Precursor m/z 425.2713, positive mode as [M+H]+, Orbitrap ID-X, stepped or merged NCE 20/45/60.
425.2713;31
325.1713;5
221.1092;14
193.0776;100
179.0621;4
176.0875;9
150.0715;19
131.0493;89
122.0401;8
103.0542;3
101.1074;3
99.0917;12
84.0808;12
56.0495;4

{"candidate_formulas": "C25H33FN4O (+0.4 ppm), C21H38F2O6 (+0.9 ppm), C23H38FN2O2P (-3.5 ppm), C18H30F2N10 (+4.1 ppm); 31 CHNOPSFCl formulas within 5 ppm", "formula": "C25H33FN4O", "precursor_ion": "C25H34FN4O+", "fragments": "221.1092 C12H14FN2O+, 193.0776 C10H10FN2O+, 176.0875 C11H11FN+, 150.0715 C9H9FN+, 131.0493 C9H7O+, 122.0401 C7H5FN+, 99.0917 C5H11N2+, 84.0808 C5H10N+", "rdbe": "11", "name": "Camicinal", "smiles": "c1(CN2CCNC(C)C2)ccc(CC(=O)N2CCC(Nc3cccc(F)c3)CC2)cc1"}
